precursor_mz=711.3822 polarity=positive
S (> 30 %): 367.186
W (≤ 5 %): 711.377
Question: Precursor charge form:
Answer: [2M+Na]+
Question: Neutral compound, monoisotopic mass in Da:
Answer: 344.1961
Question: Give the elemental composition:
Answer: C17H24N6O2
Question: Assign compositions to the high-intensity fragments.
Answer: 367.186 C17H24N6NaO2+
Question: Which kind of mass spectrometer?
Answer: Bruker timsTOF Pro 2
Question: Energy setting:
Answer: stepped 20/40/60 eV
Question: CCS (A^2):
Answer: 255.6
